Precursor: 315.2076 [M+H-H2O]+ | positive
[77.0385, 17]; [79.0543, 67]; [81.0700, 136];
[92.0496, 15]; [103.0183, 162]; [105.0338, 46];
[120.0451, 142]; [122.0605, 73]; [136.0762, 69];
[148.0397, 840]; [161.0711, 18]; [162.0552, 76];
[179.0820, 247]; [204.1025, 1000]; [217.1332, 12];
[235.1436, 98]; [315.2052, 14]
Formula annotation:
C19H28N2O3
Which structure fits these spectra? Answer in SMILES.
N(C(=O)c1ccc(C(=O)N(C)CC2(O)CCCC2)cc1)C(C)(C)C
MS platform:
Bruker timsTOF Pro 2
Collision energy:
40 eV
CCS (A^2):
190.2
